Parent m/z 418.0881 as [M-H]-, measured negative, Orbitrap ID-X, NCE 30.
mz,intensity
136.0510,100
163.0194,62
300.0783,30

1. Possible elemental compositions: C12H23F5NO5PS (-0.2 ppm), C25H16F3NS (-0.4 ppm), C19H18FN3O5S (+0.6 ppm), C13H23ClF5NO4S (-0.6 ppm), C27H14FNO3 (-0.9 ppm); 112 CHNOPSFCl formulas within 5 ppm
2. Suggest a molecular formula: C19H18FN3O5S
3. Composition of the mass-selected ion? C19H17FN3O5S-
4. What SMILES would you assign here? Cc1nn(C2CCS(=O)(=O)C2)c(C)c1NC(=O)c1cc(=O)c2ccc(F)cc2o1
